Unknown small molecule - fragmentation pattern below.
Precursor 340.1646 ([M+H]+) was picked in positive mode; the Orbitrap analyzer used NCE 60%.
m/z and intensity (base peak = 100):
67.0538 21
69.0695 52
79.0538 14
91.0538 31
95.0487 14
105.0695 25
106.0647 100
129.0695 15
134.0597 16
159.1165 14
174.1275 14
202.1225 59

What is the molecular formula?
C19H21N3O3
What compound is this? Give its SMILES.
O=C(O)c1cccc(NCc2cccc(NC(=O)C3CCCC3)c2)n1
